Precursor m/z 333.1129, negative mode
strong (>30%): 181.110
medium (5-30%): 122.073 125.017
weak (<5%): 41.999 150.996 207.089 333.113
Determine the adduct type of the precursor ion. [M-H]-
Neutral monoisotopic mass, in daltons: 334.1197
Formula: C16H19ClN4O2
Give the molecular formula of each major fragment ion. 207.089 C9H11N4O2-; 181.110 C8H13N4O-; 125.017 C7H6Cl-; 122.073 C6H8N3-; 41.999 CNO-
Any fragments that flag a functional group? 41.999 = cyanate
Output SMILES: [nH]1nc(C2CCC(CNC(=O)Cc3ccccc3Cl)O2)nc1C
Instrument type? Orbitrap ID-X
CE: NCE 30
